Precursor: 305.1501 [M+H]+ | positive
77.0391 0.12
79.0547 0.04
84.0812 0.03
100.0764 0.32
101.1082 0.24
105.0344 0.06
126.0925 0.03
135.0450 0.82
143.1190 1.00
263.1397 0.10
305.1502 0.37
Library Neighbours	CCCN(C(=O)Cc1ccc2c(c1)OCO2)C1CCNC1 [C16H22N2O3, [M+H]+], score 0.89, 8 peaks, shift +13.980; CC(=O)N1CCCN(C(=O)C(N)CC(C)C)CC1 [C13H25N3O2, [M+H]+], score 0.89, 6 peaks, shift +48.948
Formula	C16H20N2O4
Diagnostic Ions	135.0450 = methylenedioxybenzyl or methoxybenzoyl; 77.0391 = phenyl
Groups	amide, benzene ring
Smiles	CC(=O)N1CCCN(C(=O)Cc2ccc3c(c2)OCO3)CC1
Instrument	Bruker timsTOF Pro 2
Collision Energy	stepped 20/40/60 eV
Ccs	166.9
